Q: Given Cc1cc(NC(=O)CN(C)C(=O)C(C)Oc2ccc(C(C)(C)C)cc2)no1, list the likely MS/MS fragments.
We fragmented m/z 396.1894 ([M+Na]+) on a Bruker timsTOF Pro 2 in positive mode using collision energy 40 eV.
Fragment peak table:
>30%: 162.040 [C6H7N2NaO2+]	190.059 [C7H9N3NaO2+] | 5-30%: 246.087 | <5%: 121.034	161.032 [C6H6N2NaO2+]	175.048 [C7H8N2NaO2+]	177.062	232.069 [C9H11N3NaO3+]
Collision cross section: 191.1
